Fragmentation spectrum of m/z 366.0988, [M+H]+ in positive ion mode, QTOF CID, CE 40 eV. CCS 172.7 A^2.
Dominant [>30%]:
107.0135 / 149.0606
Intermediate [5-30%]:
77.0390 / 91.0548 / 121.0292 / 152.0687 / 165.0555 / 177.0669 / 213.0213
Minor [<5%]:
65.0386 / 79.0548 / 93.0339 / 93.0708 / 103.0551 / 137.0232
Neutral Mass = 365.0909
Precursor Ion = C15H19F3NO4S+
Fragments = 213.0213 C9H9O4S+; 152.0687 C6H9F3N+; 93.0339 C6H5O+; 91.0548 C7H7+; 77.0390 C6H5+
Diagnostic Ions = 77.0390 = phenyl
Formula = C15H18F3NO4S
Smiles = O=S(=O)(c1ccc2c(c1)OCCCO2)N1CCCC(C(F)(F)F)C1
Name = 1-(3,4-dihydro-2H-1,5-benzodioxepine-7-sulfonyl)-3-(trifluoromethyl)piperidine
